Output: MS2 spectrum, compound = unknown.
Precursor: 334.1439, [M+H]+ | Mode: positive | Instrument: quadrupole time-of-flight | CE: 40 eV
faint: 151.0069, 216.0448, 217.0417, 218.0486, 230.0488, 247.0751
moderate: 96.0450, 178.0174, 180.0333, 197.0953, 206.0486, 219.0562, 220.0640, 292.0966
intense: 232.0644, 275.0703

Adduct [M+H]+ -> M = 334.1439 - 1.0073 = 333.1366 Da
Mass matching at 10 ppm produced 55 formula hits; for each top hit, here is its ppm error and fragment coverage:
C13H23N3O5S +2.3 ppm, 99%
C16H20ClN5O +3.0 ppm, 99%
C15H20N5O2P +3.5 ppm, 99%
C14H16FN7O2 +5.0 ppm, 100%
Although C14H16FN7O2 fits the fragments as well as C16H20ClN5O does, the formula is C16H20ClN5O (+3.0 ppm, RDBE 9).
Which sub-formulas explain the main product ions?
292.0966 C13H15ClN5O+, loss of propene (C3H6)
275.0703 C13H12ClN4O+, loss of C3H9N
232.0644 C12H11ClN3+, loss of C4H10N2O
206.0486 C10H9ClN3+, loss of C6H12N2O
180.0333 C8H7ClN3+, loss of C8H14N2O
Cleavage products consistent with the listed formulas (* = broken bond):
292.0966 *N1C(=O)NC2CN(c3ncc(Cl)c(C)c3C#N)CCC21
275.0703 *C(=O)NC1CN(c2ncc(Cl)c(C)c2C#N)CCC1*
232.0644 *C1CCN(c2ncc(Cl)c(C)c2C#N)CC1*
206.0486 *CCN(C*)c1ncc(Cl)c(C)c1C#N
Best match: Cc1c(Cl)cnc(N2CCC3C(C2)NC(=O)N3C(C)C)c1C#N [C16H20ClN5O]
